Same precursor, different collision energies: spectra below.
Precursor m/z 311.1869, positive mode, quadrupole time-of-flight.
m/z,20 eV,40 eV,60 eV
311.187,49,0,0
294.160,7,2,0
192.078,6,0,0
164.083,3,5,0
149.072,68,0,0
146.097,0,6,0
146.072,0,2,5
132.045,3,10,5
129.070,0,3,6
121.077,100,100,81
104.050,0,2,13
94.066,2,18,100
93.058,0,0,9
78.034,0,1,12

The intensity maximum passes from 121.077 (C7H9N2+) at low energy to 94.066 (C6H8N+) at high energy.
Question: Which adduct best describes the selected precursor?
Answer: [M+H]+
Question: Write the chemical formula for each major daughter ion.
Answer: 149.072 C8H9N2O+; 121.077 C7H9N2+; 104.050 C7H6N+; 94.066 C6H8N+; 78.034 C5H4N+
Question: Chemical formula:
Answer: C18H22N4O
Question: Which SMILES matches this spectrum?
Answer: NC(Cc1ccccn1)C(=O)NC1CNCC1c1ccccc1
